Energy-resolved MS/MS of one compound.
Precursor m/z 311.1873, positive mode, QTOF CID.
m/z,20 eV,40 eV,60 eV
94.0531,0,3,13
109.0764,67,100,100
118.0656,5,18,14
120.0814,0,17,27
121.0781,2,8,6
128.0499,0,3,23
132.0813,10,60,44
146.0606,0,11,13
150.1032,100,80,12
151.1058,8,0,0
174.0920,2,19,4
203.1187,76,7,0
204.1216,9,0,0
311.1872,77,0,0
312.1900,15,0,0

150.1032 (C8H12N3+) is most intense at low collision energy but is overtaken by 109.0764 (C6H9N2+) at high collision energy.
1. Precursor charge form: [M+H]+
2. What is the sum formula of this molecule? C18H22N4O
3. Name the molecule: 1-(2,3-dihydro-1H-indol-1-yl)-3-{1-methyl-1H,4H,5H,6H,7H-imidazo[4,5-c]pyridin-5-yl}propan-1-one
4. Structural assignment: Cn1cnc2c1CCN(CCC(=O)N1CCc3ccccc31)C2
